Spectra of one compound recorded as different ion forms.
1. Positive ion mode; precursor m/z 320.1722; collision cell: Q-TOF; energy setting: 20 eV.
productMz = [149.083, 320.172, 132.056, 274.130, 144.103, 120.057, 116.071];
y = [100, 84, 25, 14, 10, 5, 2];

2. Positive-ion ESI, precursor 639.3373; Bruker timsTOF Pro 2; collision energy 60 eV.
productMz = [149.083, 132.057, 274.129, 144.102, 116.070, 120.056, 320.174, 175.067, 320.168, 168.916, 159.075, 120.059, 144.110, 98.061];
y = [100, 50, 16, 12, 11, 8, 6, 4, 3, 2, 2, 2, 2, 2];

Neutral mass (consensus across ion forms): 319.1649 from 320.1722 as [M+H]+; 319.1650 from 639.3373 as [2M+H]+
Question: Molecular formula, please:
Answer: C15H21N5O3
Question: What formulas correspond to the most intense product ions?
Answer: from the [2M+H]+ precursor, 274.129 C13H16N5O2+, 149.083 C7H9N4+, 144.102 C7H14NO2+, 132.057 C7H6N3+, 116.070 C5H10NO2+
Question: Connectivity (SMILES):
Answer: n1nc(CNC(=O)C(NC(=O)OCC)C(C)C)n2ccccc12
